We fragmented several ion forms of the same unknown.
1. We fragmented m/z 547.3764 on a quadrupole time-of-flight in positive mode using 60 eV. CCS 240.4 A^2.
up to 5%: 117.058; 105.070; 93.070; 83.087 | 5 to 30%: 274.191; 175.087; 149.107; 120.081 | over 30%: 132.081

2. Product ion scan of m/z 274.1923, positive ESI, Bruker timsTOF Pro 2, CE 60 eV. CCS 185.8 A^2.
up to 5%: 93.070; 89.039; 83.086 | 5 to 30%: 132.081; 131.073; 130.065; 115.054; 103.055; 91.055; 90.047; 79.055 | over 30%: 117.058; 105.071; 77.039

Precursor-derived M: 273.1846 from 547.3764 as [2M+H]+, 273.1850 from 274.1923 as [M+H]+.
1. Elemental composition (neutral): C16H23N3O
2. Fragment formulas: from the [2M+H]+ precursor, 274.191 C16H24N3O+; 175.087 C10H11N2O+; 149.107 C9H13N2+; 132.081 C9H10N+; 120.081 C8H10N+
3. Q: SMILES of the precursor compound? O=C(NCc1ccc2c(c1)CNC2)NC1CCCCC1
